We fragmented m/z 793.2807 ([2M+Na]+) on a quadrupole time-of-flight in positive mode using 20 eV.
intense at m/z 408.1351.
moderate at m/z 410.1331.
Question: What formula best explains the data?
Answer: C20H23N3O3S
Question: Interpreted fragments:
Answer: 408.1351 C20H23N3NaO3S+
